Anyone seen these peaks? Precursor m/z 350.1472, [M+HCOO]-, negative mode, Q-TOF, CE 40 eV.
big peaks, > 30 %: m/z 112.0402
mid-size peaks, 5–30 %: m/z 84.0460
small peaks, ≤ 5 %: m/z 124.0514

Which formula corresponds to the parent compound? C14H19N5O3. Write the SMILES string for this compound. CNC(=O)C1CC(=O)N(C2CN(C(=O)c3ccnn3C)C2)C1.
